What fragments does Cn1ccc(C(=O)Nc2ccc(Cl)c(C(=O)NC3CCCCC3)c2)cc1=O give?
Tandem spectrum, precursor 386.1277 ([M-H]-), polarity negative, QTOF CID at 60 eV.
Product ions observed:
-----
mz 65.999 intens 3.4
mz 80.051 intens 76.9 C5H6N-
mz 108.046 intens 100.0 C6H6NO-
mz 116.013 intens 7.2 C7H2NO-
mz 151.988 intens 8.7
mz 151.992 intens 3.2 C7H3ClNO-
mz 209.039 intens 2.9
mz 225.064 intens 12.2
-----
